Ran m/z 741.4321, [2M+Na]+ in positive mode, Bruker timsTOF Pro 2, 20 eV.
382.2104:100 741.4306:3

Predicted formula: C20H29N3O3.
